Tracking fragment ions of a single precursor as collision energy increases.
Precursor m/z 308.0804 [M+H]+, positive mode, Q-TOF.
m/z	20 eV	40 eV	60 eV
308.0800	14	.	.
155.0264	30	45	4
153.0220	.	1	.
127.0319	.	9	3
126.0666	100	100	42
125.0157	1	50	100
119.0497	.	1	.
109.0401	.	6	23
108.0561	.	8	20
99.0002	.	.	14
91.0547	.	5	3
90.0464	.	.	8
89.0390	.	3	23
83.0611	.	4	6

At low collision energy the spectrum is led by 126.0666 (C5H8N3O+); at high energy, 125.0157 (C7H6Cl+) takes over.
Give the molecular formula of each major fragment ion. 155.0264 C8H8ClO+; 126.0666 C5H8N3O+; 125.0157 C7H6Cl+; 109.0401 C5H5N2O+; 108.0561 C5H6N3+; 99.0002 C5H4Cl+; 89.0390 C7H5+. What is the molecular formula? C14H14ClN3O3. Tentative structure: COc1cccc(Cl)c1CC(=O)Nc1cc(C)[nH]c(=O)n1.
